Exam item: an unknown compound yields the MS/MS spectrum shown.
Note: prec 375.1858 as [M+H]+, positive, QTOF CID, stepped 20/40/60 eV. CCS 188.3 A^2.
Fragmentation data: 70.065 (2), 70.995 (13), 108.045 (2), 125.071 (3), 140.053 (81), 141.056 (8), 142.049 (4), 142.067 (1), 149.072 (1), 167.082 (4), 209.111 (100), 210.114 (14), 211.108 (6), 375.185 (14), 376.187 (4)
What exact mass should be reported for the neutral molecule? 374.1776. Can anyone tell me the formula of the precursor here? C19H27N4O2S+. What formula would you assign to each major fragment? 209.111 C11H17N2S+, 167.082 C8H11N2O2+, 140.053 C7H10NS+. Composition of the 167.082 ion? C8H11N2O2+. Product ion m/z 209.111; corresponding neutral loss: C8H10N2O2. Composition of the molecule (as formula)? C19H26N4O2S. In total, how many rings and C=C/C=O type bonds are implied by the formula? 9. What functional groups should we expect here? amide; tertiary amine; pyridine; pyrrolidine; thiazole. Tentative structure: CC(=O)NCc1cc(OC2CCN(Cc3csc(C(C)C)n3)C2)ccn1. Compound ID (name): N-({4-[(1-{[2-(propan-2-yl)-1,3-thiazol-4-yl]methyl}pyrrolidin-3-yl)oxy]pyridin-2-yl}methyl)acetamide.
